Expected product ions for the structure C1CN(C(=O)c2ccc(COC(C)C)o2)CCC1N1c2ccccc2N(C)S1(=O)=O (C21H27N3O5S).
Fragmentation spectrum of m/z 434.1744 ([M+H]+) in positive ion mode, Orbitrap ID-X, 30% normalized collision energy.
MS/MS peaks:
81.033 (619, C5H5O+), 109.028 (130, C6H5O2+), 119.060 (220, C7H7N2+), 120.068 (133, C7H8N2+), 159.091 (553, C10H11N2+), 162.091 (435, C10H12NO+), 167.070 (589, C9H11O3+), 187.123 (999, C12H15N2+), 190.086 (541, C11H12NO2+), 282.160 (314, C17H20N3O+), 310.155 (123, C18H20N3O2+), 374.117 (404, C18H20N3O4S+)
